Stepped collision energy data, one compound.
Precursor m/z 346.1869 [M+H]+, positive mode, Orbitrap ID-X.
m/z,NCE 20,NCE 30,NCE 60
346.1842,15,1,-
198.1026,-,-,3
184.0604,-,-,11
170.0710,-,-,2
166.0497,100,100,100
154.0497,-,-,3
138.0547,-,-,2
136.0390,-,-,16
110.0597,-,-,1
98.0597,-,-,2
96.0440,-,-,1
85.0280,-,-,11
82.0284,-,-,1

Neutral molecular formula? C17H23N5O3. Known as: 3-[4-(5-ETHYL-4H-1,2,4-TRIAZOL-3-YL)PIPERIDINE-1-CARBONYL]-2,6-DIMETHOXYPYRIDINE. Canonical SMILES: C1CN(C(=O)c2ccc(OC)nc2OC)CCC1c1n[nH]c(CC)n1.
